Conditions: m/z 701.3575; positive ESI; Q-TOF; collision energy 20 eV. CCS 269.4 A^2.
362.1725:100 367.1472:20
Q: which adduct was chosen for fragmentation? [2M+Na]+. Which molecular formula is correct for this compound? C21H25NO3.
